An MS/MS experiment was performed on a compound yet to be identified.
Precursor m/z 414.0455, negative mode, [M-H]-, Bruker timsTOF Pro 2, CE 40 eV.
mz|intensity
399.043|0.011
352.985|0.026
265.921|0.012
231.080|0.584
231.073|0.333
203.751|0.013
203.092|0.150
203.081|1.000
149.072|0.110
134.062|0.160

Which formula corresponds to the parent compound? C19H18BrN3O3. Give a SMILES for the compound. O=C(Nc1cnc2c(c1)COCC2)C1CC(=O)N(c2cccc(Br)c2)C1.
